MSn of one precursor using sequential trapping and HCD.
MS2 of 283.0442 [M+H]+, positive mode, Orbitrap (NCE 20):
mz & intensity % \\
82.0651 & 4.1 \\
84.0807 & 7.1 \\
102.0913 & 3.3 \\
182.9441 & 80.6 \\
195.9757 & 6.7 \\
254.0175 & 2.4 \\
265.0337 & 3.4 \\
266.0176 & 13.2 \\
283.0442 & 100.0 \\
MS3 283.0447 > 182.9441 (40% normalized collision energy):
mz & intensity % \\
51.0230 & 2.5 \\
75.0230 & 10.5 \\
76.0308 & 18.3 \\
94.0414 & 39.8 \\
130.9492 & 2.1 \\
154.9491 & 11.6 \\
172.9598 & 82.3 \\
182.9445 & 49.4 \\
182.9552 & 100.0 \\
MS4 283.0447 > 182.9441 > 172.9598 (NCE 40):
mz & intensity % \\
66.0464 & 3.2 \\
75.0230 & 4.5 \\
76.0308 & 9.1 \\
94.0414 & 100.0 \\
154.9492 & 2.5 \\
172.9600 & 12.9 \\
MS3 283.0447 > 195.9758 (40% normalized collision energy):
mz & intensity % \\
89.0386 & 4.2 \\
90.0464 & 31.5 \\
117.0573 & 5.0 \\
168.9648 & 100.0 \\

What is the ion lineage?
C12H16BrN2O+ -(C5H12N2)-> C7H4BrO+
C12H16BrN2O+ -(C4H9NO)-> C8H7BrN+
{"formula": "C12H15BrN2O", "smiles": "NCC1CCN(C(=O)c2ccc(Br)cc2)C1"}
